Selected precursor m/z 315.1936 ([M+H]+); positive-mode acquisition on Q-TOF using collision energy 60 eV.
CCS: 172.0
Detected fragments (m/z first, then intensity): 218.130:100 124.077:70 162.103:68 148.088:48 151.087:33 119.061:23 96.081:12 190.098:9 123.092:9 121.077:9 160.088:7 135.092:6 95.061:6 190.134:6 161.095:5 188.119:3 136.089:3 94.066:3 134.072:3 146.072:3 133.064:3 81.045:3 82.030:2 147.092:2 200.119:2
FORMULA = C16H22N6O
SMILES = Cn1cnnc1CC1(O)CCCN(c2ccnc(C3CC3)n2)C1
